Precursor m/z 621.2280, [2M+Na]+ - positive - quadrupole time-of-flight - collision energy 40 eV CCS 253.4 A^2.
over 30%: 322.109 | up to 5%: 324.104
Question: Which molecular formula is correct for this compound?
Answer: C14H21NO4S
Question: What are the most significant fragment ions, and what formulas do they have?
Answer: 322.109 C14H21NNaO4S+
